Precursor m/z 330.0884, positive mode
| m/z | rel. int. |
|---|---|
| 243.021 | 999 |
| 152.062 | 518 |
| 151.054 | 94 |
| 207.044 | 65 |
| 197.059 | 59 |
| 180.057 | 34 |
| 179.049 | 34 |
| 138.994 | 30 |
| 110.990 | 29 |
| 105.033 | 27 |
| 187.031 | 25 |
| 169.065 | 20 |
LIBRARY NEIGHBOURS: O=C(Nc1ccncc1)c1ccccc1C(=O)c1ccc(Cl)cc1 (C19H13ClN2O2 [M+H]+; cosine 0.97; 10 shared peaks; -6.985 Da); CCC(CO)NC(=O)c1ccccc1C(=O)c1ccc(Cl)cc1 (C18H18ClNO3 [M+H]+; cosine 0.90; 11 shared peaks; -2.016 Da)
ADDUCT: [M+H]+
FORMULA: C18H16ClNO3
FRAGMENTS: 243.021 C14H8ClO2+; 207.044 C14H7O2+; 179.049 C13H7O+; 152.062 C12H8+; 151.054 C12H7+
DIAGNOSTIC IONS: 105.033 = benzoyl
GROUPS: amide, ketone, benzene ring, morpholine, aryl chloride
SMILES: O=C(c1ccc(Cl)cc1)c1ccccc1C(=O)N1CCOCC1
INSTRUMENT: Orbitrap ID-X
COLLISION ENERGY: NCE 60%
